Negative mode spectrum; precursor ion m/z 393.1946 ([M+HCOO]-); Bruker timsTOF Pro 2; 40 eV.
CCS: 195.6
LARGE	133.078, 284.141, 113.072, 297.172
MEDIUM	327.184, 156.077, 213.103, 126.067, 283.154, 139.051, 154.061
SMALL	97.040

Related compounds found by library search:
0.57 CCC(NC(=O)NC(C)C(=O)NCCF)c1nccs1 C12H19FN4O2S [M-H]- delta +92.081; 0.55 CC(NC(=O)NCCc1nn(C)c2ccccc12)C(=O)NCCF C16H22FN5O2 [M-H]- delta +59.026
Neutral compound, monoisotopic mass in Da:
348.1962
Formulas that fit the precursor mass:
C18H25FN4O2 (+0.7 ppm), C15H29ClF4N2 (+2.5 ppm), C11H22F2N10O (+5.1 ppm), C10H24N10O4 (-5.2 ppm); 32 CHNOPSFCl formulas within 10 ppm
State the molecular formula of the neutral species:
C18H25FN4O2
What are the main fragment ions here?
297.172 C17H21N4O-, 284.141 C16H18N3O2-, 283.154 C16H19N4O-, 213.103 C13H13N2O-, 156.077 C6H10N3O2-, 133.078 C5H10FN2O-, 126.067 C5H8N3O-, 113.072 C5H9N2O-
Rings/DBs:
8
Annotated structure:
C(CNC(=O)NC(C)C(=O)NCCF)c1cn(C)c2cc(C)ccc12
